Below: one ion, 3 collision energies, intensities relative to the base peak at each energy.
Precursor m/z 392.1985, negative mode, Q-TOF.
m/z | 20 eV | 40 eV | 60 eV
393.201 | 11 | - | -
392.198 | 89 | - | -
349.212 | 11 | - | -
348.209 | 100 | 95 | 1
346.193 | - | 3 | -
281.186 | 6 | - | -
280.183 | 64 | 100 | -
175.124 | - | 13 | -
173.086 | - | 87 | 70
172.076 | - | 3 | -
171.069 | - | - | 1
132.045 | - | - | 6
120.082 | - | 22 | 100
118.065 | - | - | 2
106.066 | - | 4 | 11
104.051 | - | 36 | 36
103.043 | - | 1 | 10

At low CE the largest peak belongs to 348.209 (C22H26N3O-); by high CE, 120.082 (C8H10N-) is largest.
What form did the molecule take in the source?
[M-H]-
For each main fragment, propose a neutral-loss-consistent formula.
348.209 C22H26N3O-; 280.183 C18H22N3-; 175.124 C11H15N2-; 173.086 C11H11NO-; 120.082 C8H10N-; 106.066 C7H8N-; 104.051 C7H6N-
Suggest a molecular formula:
C23H27N3O3
Which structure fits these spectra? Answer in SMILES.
c1cc(NC(=O)C2(C(=O)O)CC2)ccc1CN1CCN(c2cccc(C)c2)CC1
Identity:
1-[(4-{[4-(3-methylphenyl)piperazin-1-yl]methyl}phenyl)carbamoyl]cyclopropane-1-carboxylic acid
